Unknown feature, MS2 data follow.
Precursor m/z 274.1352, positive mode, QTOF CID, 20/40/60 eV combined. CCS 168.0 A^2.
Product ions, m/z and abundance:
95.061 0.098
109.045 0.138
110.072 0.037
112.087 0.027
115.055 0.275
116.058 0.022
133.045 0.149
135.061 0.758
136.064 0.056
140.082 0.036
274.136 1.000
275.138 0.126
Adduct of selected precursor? [M+H]+. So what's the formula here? C15H16FN3O. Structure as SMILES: c1(NC(=O)C2CCc3cc(F)ccc32)cnn(C)c1C.
